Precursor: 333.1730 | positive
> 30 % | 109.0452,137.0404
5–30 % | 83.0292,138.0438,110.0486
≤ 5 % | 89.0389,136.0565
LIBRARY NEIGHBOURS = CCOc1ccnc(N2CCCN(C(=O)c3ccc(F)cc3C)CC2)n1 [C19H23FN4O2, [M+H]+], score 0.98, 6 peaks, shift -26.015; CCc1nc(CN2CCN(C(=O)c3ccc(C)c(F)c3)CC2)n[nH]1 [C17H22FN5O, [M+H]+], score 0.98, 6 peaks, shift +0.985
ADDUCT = [M+H]+
FORMULA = C17H21FN4O2
PRECURSOR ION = C17H22FN4O2+
DIAGNOSTIC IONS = 109.0452 = fluorobenzyl
SMILES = CCCc1n[nH]c(C2CN(C(=O)c3cc(C)ccc3F)CCO2)n1
INSTRUMENT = Bruker timsTOF Pro 2
COLLISION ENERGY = 60 eV
CCS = 176.7
